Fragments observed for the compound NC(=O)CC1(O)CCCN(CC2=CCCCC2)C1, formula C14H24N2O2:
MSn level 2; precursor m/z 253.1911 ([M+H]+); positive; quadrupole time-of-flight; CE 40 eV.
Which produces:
(67.0546, 4)|(77.0389, 4)|(79.0546, 3)|(80.0501, 4)|(81.0577, 2)|(81.0698, 3)|(82.0656, 10)|(91.0548, 3)|(93.0704, 12)|(95.0862, 76)|(96.0451, 2)|(96.0815, 100)|(100.0760, 3)|(112.0762, 4)|(124.0763, 18)|(141.1028, 7)
CCS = 159.2
